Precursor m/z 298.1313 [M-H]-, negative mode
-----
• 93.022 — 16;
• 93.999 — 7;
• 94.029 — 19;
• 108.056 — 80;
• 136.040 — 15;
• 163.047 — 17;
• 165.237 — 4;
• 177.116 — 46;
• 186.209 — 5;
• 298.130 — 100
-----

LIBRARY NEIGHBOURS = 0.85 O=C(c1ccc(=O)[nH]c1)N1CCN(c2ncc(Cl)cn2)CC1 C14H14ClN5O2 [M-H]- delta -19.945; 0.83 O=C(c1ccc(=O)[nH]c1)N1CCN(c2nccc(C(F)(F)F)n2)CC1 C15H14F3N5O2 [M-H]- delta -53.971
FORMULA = C15H17N5O2
FRAGMENTS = 177.116 C9H13N4-; 108.056 C5H6N3-; 94.029 C5H4NO-
SMILES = Cc1cc(N2CCN(C(=O)c3ccc(=O)[nH]c3)CC2)ncn1
INSTRUMENT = Bruker timsTOF Pro 2
COLLISION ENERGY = 40 eV
CCS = 194.2
